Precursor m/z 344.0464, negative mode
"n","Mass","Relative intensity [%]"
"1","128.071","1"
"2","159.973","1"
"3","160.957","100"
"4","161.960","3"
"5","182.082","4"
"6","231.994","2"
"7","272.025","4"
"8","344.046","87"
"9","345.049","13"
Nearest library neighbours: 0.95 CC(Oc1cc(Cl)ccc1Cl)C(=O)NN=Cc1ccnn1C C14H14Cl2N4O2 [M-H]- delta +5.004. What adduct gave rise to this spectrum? [M-H]-. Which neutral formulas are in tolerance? C15H17Cl2NO4 (+0.6 ppm), C11H15N5O4S2 (-8.3 ppm), C11H13Cl2N7O2 (+8.4 ppm); 106 CHNOPSFCl formulas within 10 ppm. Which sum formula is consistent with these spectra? C15H17Cl2NO4. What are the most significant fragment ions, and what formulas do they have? 272.025 C12H12Cl2NO2-, 182.082 C9H12NO3-, 160.957 C6H3Cl2O-. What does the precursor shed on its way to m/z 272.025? C3H4O2. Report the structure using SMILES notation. CC(Oc1ccc(Cl)cc1Cl)C(=O)NC1CCCC1C(=O)O. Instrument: Bruker timsTOF Pro 2. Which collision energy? 20 eV. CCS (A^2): 179.3.
